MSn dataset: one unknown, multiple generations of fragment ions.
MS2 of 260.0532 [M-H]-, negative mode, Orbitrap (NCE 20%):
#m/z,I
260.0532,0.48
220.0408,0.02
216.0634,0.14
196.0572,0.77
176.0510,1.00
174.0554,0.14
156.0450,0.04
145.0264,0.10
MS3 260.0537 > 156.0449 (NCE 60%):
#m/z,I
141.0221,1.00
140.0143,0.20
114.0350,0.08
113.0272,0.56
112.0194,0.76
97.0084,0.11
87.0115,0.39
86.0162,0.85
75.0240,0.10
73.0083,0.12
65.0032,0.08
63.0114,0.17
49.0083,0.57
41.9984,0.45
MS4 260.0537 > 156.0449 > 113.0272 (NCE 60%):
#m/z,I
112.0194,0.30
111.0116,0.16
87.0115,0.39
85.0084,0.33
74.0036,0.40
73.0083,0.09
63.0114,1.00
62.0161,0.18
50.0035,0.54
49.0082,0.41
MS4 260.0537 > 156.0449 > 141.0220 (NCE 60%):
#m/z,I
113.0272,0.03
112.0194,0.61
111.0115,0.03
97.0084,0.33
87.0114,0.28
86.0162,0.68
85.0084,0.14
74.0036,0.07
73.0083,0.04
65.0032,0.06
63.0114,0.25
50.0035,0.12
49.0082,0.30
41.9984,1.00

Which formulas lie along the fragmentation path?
C11H9F3NO3- -(CH3F3O2)-> C10H6NO- -(C2H3O)-> C8H3N-
C11H9F3NO3- -(CH3F3O2)-> C10H6NO- -(CH3)-> C9H3NO-
{"formula": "C11H10F3NO3", "smiles": "CN(CC(=O)O)C(=O)c1cccc(C(F)(F)F)c1", "name": "2-{N-methyl-1-[3-(trifluoromethyl)phenyl]formamido}acetic acid"}
